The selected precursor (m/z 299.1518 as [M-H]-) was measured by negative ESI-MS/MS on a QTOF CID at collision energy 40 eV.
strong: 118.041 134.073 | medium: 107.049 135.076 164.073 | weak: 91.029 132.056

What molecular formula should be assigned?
C16H20N4O2
What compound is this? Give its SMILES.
COCc1ccc(C(=O)N2CCCCC2c2nc[nH]n2)cc1
